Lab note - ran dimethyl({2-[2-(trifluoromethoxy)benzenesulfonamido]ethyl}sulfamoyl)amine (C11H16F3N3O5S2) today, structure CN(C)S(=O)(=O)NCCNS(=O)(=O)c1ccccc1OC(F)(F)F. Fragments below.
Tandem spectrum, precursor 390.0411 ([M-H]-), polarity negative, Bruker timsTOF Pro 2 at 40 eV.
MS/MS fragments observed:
64.9713 14 HO2S-
77.9658 6 NO2S-
84.9912 100 CF3O-
91.9816 11 CH2NO2S-
118.9911 3 C2H3N2O2S-
123.0236 2 C2H7N2O2S-
141.0015 4 C6H5O2S-
176.0336 5
224.9840 11 C7H4F3O3S-
239.9954 80
267.9897 5
281.0214 28 C9H8F3N2O3S-
